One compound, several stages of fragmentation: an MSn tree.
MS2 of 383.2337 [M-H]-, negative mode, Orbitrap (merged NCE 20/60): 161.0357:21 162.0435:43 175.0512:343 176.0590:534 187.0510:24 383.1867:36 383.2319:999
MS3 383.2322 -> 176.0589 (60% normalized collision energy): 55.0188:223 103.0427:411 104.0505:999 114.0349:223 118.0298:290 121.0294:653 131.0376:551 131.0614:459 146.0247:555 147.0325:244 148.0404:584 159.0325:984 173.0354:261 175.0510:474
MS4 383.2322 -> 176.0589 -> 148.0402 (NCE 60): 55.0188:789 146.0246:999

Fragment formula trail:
C23H31N2O3- -(C14H23O)-> C9H8N2O2- -(CH2N)-> C8H6NO2-
{"formula": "C23H32N2O3", "class": "Isoindoles and derivatives / Isoindoles", "smiles": "CC1CCC2C(C)(C)C(O)CCC2(C)C12Cc1c(O)cc3c(c1O2)C(N)=NC3"}
